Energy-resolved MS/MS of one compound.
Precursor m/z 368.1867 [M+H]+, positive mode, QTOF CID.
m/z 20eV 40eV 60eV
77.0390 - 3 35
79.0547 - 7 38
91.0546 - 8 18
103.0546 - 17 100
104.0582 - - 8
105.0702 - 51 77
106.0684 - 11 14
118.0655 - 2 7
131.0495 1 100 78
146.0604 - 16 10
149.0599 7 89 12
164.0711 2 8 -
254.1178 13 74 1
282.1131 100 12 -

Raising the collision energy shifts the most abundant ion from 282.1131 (C17H16NO3+) to 103.0546 (C8H7+).
- Assign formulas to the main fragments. 282.1131 C17H16NO3+, 254.1178 C16H16NO2+, 149.0599 C9H9O2+, 146.0604 C9H8NO+, 131.0495 C9H7O+, 105.0702 C8H9+, 103.0546 C8H7+, 91.0546 C7H7+
- MolecularFormula: C22H25NO4
- Molecular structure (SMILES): c1ccc(CCNC(=O)C(OC2CCCC2)c2ccccc2)cc1C(=O)O
- Name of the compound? 3-{2-[2-(cyclopentyloxy)-2-phenylacetamido]ethyl}benzoic acid
